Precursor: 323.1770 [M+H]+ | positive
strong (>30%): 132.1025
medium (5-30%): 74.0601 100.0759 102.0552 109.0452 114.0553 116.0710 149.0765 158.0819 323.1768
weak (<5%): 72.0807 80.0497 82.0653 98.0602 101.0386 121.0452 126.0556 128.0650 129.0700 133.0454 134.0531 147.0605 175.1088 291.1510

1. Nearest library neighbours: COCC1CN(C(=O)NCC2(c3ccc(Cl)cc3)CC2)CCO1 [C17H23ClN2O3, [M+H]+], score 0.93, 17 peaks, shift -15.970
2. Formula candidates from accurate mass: C17H23FN2O3 (+1.4 ppm), C13H22N8S (+2.8 ppm), C10H20F2N8O2 (+6.2 ppm); 28 CHNOPSFCl formulas within 10 ppm
3. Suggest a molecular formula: C17H23FN2O3
4. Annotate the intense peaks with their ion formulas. 158.0819 C7H12NO3+; 149.0765 C10H10F+; 132.1025 C6H14NO2+; 114.0553 C5H8NO2+; 109.0452 C7H6F+; 102.0552 C4H8NO2+; 100.0759 C5H10NO+; 74.0601 C3H8NO+
5. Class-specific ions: 109.0452 = fluorobenzyl; 100.0759 = methylene-morpholinium
6. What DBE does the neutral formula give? 7
7. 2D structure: COCC1CN(C(=O)NCC2(c3ccccc3F)CC2)CCO1
8. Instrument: Bruker timsTOF Pro 2
9. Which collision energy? 20/40/60 eV combined
10. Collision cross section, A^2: 169.8
